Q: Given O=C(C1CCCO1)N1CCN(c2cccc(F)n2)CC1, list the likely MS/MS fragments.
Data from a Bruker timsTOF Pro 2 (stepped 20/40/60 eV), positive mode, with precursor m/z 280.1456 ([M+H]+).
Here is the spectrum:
strong (>30%): 139.0676 [C7H8FN2+] 182.1094 [C9H13FN3+] 280.1463 [C14H19FN3O2+]
medium (5-30%): 71.0504 [C4H7O+] 96.0253 [C5H3FN+] 252.1517 [C13H19FN3O+]
weak (<5%): 165.0829 [C9H10FN2+] 180.0939 [C9H11FN3+] 262.1359 [C14H17FN3O+]
